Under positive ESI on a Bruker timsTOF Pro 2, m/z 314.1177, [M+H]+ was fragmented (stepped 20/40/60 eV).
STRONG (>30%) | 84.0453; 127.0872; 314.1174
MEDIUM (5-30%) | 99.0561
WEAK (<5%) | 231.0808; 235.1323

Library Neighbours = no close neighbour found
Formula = C13H19N3O4S
Fragments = 235.1323 C12H17N3O2+; 127.0872 C6H11N2O+; 99.0561 C4H7N2O+; 84.0453 C4H6NO+
Smiles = CS(=O)(=O)Nc1ccc(OCCNC(=O)N2CCC2)cc1
